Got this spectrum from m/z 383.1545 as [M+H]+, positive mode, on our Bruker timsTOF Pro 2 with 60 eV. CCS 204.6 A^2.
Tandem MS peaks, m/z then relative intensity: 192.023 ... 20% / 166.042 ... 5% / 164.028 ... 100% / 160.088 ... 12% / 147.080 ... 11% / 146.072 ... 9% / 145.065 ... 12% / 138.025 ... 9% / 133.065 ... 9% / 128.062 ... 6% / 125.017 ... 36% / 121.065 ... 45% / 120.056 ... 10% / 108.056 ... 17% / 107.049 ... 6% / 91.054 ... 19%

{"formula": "C20H22N4O2S", "smiles": "COc1cccc(C2CCN(C(=O)c3cnc(-c4cnn(C)c4)s3)CC2)c1"}
